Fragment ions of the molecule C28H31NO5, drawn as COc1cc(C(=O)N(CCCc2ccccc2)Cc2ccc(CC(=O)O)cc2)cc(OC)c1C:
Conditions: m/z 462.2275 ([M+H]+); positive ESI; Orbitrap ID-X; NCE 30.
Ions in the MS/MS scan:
149.060	999	C9H9O2+
179.071	477	C10H11O3+
314.176	156	C19H24NO3+
107.049	69	C7H7O+
462.228	56	C28H32NO5+
153.091	55	C9H13O2+
281.118	44	C18H17O3+
326.176	32	C20H24NO3+
91.054	29	C7H7+
105.070	21	C8H9+
